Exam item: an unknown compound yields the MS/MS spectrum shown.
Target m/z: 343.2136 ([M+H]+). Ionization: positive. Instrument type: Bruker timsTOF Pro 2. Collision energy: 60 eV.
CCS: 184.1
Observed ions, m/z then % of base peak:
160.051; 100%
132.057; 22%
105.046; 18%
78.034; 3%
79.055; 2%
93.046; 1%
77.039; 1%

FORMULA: C19H26N4O2
SMILES: CCOC1CC(N(C)C(=O)c2cnn3ccc(C)nc23)C12CCCC2
